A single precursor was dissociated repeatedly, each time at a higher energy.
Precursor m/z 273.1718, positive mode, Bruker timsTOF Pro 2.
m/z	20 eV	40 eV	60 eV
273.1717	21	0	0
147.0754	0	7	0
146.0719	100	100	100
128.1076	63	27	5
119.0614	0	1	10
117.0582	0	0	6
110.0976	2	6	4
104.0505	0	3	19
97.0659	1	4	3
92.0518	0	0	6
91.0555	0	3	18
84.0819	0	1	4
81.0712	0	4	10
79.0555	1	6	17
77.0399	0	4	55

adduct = [M+H]+
fragments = 146.0719 C8H8N3+, 128.1076 C7H14NO+, 81.0712 C6H9+, 79.0555 C6H7+, 77.0399 C6H5+
formula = C15H20N4O
name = [(oxan-2-yl)methyl][(4-phenyl-4H-1,2,4-triazol-3-yl)methyl]amine
smiles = c1ccc(-n2cnnc2CNCC2CCCCO2)cc1
